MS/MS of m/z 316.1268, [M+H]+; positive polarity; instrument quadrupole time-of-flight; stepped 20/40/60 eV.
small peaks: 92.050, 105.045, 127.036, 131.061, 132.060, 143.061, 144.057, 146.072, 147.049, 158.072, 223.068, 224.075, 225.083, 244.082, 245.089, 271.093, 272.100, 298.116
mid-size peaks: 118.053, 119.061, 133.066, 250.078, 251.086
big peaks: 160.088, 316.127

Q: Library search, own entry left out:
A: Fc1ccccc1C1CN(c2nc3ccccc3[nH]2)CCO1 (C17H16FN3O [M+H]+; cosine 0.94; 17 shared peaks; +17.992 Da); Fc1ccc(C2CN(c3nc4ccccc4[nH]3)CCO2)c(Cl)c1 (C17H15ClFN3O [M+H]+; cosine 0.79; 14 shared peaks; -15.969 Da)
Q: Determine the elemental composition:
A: C17H15F2N3O
Q: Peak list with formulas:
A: 272.100 C15H12F2N3+, 133.066 C9H9O+, 119.061 C7H7N2+
Q: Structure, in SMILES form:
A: Fc1ccc(C2CN(c3nc4ccccc4[nH]3)CCO2)c(F)c1
